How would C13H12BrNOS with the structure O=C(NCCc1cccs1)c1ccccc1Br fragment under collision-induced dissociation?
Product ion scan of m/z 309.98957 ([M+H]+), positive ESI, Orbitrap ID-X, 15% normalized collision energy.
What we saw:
111.02621:43[C6H7S+] 182.94398:60[C7H4BrO+] 199.97047:100[C7H7BrNO+] 309.98984:21[C13H13BrNOS+]
